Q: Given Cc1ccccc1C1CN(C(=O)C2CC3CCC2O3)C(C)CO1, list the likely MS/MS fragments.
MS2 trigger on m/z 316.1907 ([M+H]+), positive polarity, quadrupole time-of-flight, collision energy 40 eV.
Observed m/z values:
67.055|4 C5H7+
69.070|5 C5H9+
77.039|28 C6H5+
79.055|100 C6H7+
81.034|49 C5H5O+
95.050|6 C6H7O+
97.066|33 C6H9O+
105.070|5 C8H9+
107.050|6 C7H7O+
117.071|25 C9H9+
119.086|8 C9H11+
125.060|8 C7H9O2+
133.089|9 C9H11N+
134.097|58 C9H12N+
139.075|8 C8H11O2+
174.127|8 C12H16N+
192.139|73 C12H18NO+
